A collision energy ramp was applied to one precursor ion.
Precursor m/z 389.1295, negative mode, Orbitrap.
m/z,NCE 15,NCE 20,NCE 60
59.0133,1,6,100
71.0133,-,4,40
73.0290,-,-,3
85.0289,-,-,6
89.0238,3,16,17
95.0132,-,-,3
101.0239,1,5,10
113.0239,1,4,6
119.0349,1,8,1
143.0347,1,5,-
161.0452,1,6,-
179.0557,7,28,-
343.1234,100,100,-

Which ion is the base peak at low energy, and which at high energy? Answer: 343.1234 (C12H23O11-) and 59.0133 (C2H3O2-), respectively.
Adduct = [M+HCOO]-
Fragments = 343.1234 C12H23O11-, 179.0557 C6H11O6-, 89.0238 C3H5O3-, 71.0133 C3H3O2-, 59.0133 C2H3O2-
Formula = C12H24O11
Class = Fatty Acyls / Fatty acyl glycosides
Np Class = Carbohydrates > Saccharides > Disaccharides
Smiles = OC(CO)C(O)C(OC1OC(CO)C(O)C(O)C1O)C(O)CO
